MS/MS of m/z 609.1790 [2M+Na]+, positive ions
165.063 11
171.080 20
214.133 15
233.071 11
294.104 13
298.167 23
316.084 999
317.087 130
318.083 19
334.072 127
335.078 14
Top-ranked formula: C12H15N5O2S. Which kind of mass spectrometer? Bruker timsTOF Pro 2. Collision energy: 20/40/60 eV combined. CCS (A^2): 230.9.
